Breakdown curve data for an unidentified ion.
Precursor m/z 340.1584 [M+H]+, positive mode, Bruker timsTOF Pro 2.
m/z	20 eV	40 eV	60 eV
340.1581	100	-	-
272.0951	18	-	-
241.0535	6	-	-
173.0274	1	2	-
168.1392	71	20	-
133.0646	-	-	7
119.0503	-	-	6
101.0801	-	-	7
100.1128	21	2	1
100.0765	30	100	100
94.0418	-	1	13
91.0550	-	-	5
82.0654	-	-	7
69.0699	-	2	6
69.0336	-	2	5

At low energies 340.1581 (C17H26NO4S+) dominates the spectrum; 100.0765 (C5H10NO+) does so at high energies.
Fragments: 272.0951 C12H18NO4S+, 168.1392 C10H18NO+, 100.1128 C6H14N+, 100.0765 C5H10NO+, 94.0418 C6H6O+
Formula: C17H25NO4S
Smiles: CN(C(=O)CCCOc1ccc(S(C)(=O)=O)cc1)C1CCCC1
